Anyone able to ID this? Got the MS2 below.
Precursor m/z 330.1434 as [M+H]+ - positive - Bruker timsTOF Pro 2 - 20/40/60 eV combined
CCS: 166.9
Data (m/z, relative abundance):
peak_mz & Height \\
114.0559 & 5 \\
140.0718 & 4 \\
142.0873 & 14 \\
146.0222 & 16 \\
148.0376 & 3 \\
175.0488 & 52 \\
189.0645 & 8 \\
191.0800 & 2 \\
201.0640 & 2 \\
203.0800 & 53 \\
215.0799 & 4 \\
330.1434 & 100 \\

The [M+H]+ assignment implies a neutral mass of 330.1434 - 1.0073 = 329.1361 Da.
How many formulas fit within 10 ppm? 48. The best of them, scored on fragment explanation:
C10H16FN9O3 +0.3 ppm, 100%
C15H18F3N3O2 +3.1 ppm, 100%
C13H15N9O2 +3.8 ppm, 100%
C17H19N3O4 -4.4 ppm, 100%
No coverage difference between C15H18F3N3O2 and C13H15N9O2 was observed; formula = C15H18F3N3O2 (+3.1 ppm, RDBE 7).
Product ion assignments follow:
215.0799 C10H10F3N2+, loss of C5H9NO2
203.0800 C9H10F3N2+, loss of C6H9NO2
189.0645 C8H8F3N2+, loss of C7H11NO2
175.0488 C7H6F3N2+, loss of C8H13NO2
146.0222 C6H3F3N+, loss of C9H16N2O2
142.0873 C7H12NO2+, loss of C8H7F3N2
114.0559 C5H8NO2+, loss of C10H11F3N2
Substructure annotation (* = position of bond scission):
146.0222 *c1ccc(C(F)(F)F)cn1
We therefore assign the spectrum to O=C1OCCC1N1CCCN(c2ccc(C(F)(F)F)cn2)CC1, a compound of formula C15H18F3N3O2.
